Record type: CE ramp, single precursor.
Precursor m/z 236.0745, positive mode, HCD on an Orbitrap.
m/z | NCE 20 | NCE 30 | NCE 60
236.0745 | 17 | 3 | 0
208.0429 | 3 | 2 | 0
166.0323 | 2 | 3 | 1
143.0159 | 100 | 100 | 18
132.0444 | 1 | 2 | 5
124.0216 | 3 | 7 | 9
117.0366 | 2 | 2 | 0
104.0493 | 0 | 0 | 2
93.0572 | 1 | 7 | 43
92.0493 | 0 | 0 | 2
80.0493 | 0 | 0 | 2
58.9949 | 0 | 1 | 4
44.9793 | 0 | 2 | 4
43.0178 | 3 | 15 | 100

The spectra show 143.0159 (C6H7O2S+) as the strongest signal at low energy, with 43.0178 (C2H3O+) taking its place at high energy.
- Adduct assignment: [M+H]+
- Which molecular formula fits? C12H13NO2S
- Structure, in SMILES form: CC1=C(C(=O)Nc2ccccc2)SCCO1
- What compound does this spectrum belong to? Carboxin
